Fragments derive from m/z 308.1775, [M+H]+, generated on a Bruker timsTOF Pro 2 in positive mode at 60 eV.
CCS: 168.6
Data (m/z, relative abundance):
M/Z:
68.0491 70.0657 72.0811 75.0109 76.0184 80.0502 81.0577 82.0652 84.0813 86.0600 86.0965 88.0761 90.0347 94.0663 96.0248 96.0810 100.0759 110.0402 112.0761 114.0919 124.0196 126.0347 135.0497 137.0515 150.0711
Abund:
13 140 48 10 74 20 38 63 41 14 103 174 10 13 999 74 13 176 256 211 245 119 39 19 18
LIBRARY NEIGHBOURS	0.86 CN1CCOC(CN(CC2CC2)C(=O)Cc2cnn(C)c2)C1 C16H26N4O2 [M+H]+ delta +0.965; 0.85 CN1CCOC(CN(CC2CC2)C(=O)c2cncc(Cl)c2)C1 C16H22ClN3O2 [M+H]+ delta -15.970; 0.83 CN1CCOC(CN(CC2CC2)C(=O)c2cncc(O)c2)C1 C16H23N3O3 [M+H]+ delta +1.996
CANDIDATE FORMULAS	C13H23F2N3O3 (-1.7 ppm), C16H22FN3O2 (+2.0 ppm), C9H19F2N9O (+7.0 ppm); 16 CHNOPSFCl formulas within 10 ppm
FORMULA	C16H22FN3O2
FRAGMENTS	124.0196 C6H3FNO+; 114.0919 C6H12NO+; 112.0761 C6H10NO+; 96.0248 C5H3FN+; 88.0761 C4H10NO+
RDBE	7
GROUPS	amide, tertiary amine, pyridine, morpholine, aryl fluoride
SMILES	CN1CCOC(CN(CC2CC2)C(=O)c2ccc(F)cn2)C1
